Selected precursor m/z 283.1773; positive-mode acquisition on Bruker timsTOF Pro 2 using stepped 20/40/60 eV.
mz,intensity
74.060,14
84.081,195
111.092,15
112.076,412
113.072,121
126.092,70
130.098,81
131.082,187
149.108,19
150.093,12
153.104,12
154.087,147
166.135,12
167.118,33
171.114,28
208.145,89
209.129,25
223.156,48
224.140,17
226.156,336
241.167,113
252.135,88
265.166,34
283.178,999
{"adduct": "[M+H]+", "formula": "C13H22N4O3", "smiles": "C(=O)(NC)NC1CN(C(=O)C2CCCN(C(C)=O)C2)C1"}
